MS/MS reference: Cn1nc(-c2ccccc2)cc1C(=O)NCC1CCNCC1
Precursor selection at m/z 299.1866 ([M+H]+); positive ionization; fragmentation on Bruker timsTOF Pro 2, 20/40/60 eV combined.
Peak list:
**major [above 30% of base peak]** 299.187 [C17H23N4O+], 185.072 [C11H9N2O+]
**moderate [5-30%]** 116.050, 98.097 [C6H12N+], 157.077 [C10H9N2+], 89.040
**minor [below 5%]** 159.093 [C10H11N2+], 142.053 [C9H6N2+], 282.161 [C17H20N3O+], 77.040 [C6H5+]
CCS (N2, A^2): 183.3
